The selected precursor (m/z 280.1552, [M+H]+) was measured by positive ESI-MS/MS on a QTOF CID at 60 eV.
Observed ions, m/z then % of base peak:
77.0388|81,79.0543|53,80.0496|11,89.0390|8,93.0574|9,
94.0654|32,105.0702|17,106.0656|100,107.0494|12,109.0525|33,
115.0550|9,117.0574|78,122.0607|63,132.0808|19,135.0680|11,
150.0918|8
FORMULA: C15H21NO4
SMILES: CCCC(=O)Nc1ccc(C)c(OC(C)C(=O)OC)c1
